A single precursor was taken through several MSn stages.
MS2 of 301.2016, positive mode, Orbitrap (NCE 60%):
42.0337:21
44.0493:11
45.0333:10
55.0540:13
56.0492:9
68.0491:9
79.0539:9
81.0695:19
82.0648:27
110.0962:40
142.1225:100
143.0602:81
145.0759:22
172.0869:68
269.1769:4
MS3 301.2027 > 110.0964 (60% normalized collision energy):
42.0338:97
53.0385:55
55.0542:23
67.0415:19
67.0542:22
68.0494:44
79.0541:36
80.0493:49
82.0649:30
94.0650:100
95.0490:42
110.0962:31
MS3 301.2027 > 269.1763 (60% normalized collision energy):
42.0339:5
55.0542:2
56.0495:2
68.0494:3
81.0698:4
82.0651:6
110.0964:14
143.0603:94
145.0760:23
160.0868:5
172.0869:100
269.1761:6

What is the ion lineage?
C17H25N4O+ -(C10H13N3O)-> C7H12N+
C17H25N4O+ -(CH4O)-> C16H21N4+
1. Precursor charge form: [M+H]+
2. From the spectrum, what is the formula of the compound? C17H24N4O
3. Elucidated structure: COCC1(CNc2nc3ccccc3nc2C)CCNCC1
